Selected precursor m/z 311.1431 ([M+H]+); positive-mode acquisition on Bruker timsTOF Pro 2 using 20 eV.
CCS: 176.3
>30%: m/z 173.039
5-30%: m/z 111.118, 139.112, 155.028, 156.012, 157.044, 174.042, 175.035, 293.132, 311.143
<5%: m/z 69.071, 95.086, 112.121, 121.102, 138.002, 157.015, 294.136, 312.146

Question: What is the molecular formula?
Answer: C15H22N2O3S
Question: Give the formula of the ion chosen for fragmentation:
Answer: C15H23N2O3S+
Question: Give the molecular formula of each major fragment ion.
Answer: 293.132 C15H21N2O2S+; 175.035 C9H7N2S+; 157.044 C6H9N2OS+; 156.012 C6H6NO2S+; 155.028 C6H7N2OS+; 139.112 C9H15O+; 111.118 C8H15+
Question: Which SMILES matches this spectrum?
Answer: Cc1sc(CNC(=O)CC2CCCC(C)C2)nc1C(=O)O
